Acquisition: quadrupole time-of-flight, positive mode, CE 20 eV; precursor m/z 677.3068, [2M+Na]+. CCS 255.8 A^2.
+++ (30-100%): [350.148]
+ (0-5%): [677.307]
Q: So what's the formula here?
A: C18H21N3O3
Q: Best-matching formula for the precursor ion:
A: C36H42N6NaO6+
Q: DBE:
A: 10
